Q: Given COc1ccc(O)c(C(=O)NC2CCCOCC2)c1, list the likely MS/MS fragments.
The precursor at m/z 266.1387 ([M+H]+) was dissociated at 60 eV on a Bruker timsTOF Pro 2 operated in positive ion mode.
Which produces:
95.0498 999 = C6H7O+ / 108.0210 711 = C6H4O2+ / 123.0449 364 = C7H7O2+ / 151.0402 251 = C8H7O3+ / 81.0705 217 = C6H9+ /
79.0552 148 = C6H7+ / 80.0267 134 = C5H4O+ / 77.0394 78 = C6H5+ / 110.0360 45 = C6H6O2+ / 92.0260 39 = C6H4O+ /
99.0802 36 = C6H11O+ / 93.0340 27 = C6H5O+
CCS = 160.2
